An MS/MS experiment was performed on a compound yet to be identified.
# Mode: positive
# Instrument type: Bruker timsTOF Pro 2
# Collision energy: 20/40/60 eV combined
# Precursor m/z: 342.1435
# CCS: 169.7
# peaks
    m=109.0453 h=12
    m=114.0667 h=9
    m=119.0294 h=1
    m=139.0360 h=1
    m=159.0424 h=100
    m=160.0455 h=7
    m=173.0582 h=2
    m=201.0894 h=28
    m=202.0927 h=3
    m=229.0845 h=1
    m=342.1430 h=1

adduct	[M+H]+
neutral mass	341.1351
fragments	201.0894 C11H12F3+; 159.0424 C8H6F3+; 109.0453 C7H6F+
formula	C16H18F3N3O2
smiles	c1cc(C(F)(F)F)ccc1CC(CC)C(=O)NC(C)c1ncon1
